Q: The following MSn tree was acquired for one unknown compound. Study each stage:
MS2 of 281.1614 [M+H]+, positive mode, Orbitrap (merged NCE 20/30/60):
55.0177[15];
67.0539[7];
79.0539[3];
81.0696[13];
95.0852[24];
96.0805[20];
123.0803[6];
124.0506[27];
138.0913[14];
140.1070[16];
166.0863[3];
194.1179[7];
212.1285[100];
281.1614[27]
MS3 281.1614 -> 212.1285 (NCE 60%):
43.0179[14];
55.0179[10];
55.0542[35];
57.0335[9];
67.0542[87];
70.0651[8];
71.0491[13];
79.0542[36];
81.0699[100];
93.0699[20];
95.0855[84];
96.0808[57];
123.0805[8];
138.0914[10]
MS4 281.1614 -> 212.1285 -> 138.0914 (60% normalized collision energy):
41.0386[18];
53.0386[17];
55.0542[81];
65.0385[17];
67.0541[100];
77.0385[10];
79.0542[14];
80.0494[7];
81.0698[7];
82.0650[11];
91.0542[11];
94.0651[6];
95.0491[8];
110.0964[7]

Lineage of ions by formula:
C13H21N4O3+ -(C2H3N3)-> C11H18NO3+ -(C3H6O2)-> C8H12NO+
1. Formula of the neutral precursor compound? C13H20N4O3
2. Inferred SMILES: O=C(O)CCC1CCCN(C(=O)CCn2cncn2)C1
